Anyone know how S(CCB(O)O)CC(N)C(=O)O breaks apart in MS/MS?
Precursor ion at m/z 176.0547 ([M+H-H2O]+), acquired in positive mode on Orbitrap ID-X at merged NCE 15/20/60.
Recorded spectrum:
over 30%: 58.9950 [C2H3S+]	86.0035	86.9900 [C3H3OS+]	107.0002	159.0285 [C5H8BO3S+]
5 to 30%: 102.0180	125.0108	130.0495 [C4H9BNOS+]	146.0073	176.0553 [C5H11BNO3S+]
